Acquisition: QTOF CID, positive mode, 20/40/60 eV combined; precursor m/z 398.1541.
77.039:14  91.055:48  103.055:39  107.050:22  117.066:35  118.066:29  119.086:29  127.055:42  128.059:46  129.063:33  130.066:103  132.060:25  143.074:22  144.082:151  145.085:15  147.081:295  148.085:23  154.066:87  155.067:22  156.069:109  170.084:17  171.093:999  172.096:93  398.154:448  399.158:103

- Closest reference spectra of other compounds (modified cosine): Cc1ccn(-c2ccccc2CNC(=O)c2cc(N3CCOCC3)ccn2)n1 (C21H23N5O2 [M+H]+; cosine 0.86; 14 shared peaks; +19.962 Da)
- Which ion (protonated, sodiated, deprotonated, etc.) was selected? [M+H]+
- Which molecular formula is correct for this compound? C21H23N3O3S
- Calculated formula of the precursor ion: C21H24N3O3S+
- What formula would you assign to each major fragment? 171.093 C11H11N2+; 154.066 C11H8N+; 147.081 C10H11O+; 127.055 C10H7+; 91.055 C7H7+
- Indicative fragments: 107.050 = hydroxybenzyl, 91.055 = benzyl/tropylium
- Report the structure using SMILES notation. Cc1ccn(-c2ccccc2CNS(=O)(=O)CCc2ccc3c(c2)CCO3)n1
